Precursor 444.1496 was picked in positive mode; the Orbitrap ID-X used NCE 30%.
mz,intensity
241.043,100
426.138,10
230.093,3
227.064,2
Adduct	[M+H]+
Neutral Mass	443.1416
Candidate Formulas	C19H24F3N5S2 (-0.4 ppm), C15H21F4N5O6 (-1.1 ppm), C24H21N5O2S (+1.6 ppm), C31H22ClN (-4.0 ppm); 107 CHNOPSFCl formulas within 5 ppm
Formula	C24H21N5O2S
Fragments	426.138 C24H20N5OS+, 241.043 C13H9N2OS+
Smiles	Cc1nn(-c2ccccc2)c2sc(C(=O)Nc3c(C)n(C)n(-c4ccccc4)c3=O)cc12
